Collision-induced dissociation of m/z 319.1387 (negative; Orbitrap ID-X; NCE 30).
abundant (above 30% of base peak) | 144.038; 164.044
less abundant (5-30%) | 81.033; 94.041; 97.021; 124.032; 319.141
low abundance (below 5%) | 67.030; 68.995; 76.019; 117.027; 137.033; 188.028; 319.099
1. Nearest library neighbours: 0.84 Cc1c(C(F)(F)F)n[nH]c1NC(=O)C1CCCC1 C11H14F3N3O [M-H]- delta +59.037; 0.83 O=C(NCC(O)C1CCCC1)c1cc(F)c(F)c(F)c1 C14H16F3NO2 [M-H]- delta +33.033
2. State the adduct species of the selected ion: [M-H]-
3. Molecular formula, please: C13H19F3N4O2
4. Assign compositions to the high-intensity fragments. 164.044 C5H5F3N3-, 144.038 C5H4F2N3-, 124.032 C5H3FN3-, 94.041 C4H4N3-, 81.033 C3H3N3-, 68.995 CF3-
5. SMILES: O=C(Nc1cnn(CC(F)(F)F)c1)NC1CCOC(C)(C)C1
